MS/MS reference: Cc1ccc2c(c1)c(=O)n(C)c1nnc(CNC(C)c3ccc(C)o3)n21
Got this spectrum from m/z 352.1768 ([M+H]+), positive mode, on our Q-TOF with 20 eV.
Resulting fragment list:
ABUNDANT | 109.0634 [C7H9O+] / 215.0936 [C11H11N4O+] / 352.1782 [C19H22N5O2+]
LESS ABUNDANT | 244.1225
LOW ABUNDANCE | 81.0695 [C6H9+] / 124.0751 [C7H10NO+] / 163.0484 / 244.1066 / 244.1148
Ion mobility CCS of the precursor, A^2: 257.8
